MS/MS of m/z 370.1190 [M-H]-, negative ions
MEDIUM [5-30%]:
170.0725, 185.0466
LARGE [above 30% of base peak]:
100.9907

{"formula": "C17H18ClN7O", "fragments": "185.0466 C9H5N4O-; 100.9907 C3H2ClN2-", "class": "Organic acids and derivatives > Carboxylic acids and derivatives > Carboxylic acid derivatives", "smiles": "O=C(Nc1cn[nH]c1-c1ccccn1)c1nn(C2CCNCC2)cc1Cl", "instrument": "Orbitrap ID-X", "collision_energy": "NCE 60%"}
